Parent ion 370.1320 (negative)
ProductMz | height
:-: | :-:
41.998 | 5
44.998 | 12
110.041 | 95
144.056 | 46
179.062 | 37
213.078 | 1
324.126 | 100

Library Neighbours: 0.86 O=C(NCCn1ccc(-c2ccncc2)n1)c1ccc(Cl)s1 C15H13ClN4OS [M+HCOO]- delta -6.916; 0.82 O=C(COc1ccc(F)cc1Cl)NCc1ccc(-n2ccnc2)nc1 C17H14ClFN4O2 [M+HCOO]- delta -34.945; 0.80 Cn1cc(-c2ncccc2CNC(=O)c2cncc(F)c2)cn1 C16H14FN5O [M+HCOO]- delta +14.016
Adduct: [M+HCOO]-
Formula: C17H16FN5O
Rdbe: 12
Groups: urea, benzene ring, pyridine, pyrazole, aryl fluoride
Smiles: O=C(NCCn1ccc(-c2ccccn2)n1)Nc1ccc(F)cc1
Instrument: Orbitrap ID-X
Collision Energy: NCE 20%
